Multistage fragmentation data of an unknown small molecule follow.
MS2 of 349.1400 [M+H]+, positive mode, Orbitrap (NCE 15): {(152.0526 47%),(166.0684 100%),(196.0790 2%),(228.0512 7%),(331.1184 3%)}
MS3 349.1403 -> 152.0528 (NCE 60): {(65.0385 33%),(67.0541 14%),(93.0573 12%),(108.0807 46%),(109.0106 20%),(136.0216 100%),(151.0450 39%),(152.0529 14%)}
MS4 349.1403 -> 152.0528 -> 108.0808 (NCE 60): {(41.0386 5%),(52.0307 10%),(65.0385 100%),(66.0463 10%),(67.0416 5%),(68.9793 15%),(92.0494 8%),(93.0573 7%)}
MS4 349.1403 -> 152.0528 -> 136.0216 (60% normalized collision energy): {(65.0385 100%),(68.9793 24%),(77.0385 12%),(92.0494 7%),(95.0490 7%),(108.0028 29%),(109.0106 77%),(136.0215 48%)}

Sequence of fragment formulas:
C18H25N2OS2+ -(C10H15NOS)-> C8H10NS+ -(CS)-> C7H10N+
C18H25N2OS2+ -(C10H15NOS)-> C8H10NS+ -(CH4)-> C7H6NS+
formula	C18H24N2OS2
smiles	CN(C)c1ccc(SCOCSc2ccc(N(C)C)cc2)cc1
